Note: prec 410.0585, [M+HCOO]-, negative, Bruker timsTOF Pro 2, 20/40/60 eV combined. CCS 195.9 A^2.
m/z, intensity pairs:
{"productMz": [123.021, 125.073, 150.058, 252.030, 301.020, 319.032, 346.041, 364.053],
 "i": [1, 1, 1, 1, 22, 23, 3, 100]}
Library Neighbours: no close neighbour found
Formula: C16H16ClN3O3S
Smiles: NC(=O)C1(O)CCCN(C(=O)c2csc(-c3cccc(Cl)c3)n2)C1
